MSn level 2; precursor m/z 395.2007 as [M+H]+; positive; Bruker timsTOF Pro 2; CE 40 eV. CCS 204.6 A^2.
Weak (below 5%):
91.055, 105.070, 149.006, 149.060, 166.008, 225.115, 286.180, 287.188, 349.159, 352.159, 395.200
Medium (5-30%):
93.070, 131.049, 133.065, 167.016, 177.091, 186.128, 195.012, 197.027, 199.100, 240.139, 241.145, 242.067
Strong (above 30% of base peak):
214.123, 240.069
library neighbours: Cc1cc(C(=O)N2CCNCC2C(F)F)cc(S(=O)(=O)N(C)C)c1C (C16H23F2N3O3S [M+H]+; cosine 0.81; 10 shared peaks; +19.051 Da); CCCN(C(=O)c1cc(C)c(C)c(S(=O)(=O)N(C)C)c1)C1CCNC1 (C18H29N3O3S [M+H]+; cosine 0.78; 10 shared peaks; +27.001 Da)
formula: C20H30N2O4S
smiles: CCOC1CC2(CCN(C(=O)c3cc(C)c(C)c(S(=O)(=O)N(C)C)c3)C2)C1
name: 5-{2-ethoxy-6-azaspiro[3.4]octane-6-carbonyl}-N,N,2,3-tetramethylbenzene-1-sulfonamide
